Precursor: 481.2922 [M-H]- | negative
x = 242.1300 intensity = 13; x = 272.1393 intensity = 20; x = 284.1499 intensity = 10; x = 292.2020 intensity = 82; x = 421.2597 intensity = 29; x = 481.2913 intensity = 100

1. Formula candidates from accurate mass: C24H48FO4PS (0.0 ppm), C26H46N2O2S2 (-1.2 ppm), C26H38N6O3 (-2.2 ppm), C20H44Cl2N8O (-4.2 ppm); 51 CHNOPSFCl formulas within 5 ppm
2. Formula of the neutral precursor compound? C26H38N6O3
3. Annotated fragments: 421.2597 C25H33N4O2-, 292.2020 C16H26N3O2-, 272.1393 C15H18N3O2-
4. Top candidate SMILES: NC(=O)C(Cc1ccccc1)NC(=O)C(CCCN=C(N)N)NC(=O)C12CC3CC(CC(C3)C1)C2
5. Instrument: Orbitrap ID-X, MSn scans merged into one pseudo-MS2
6. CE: stepped or merged NCE 20/40/45/60
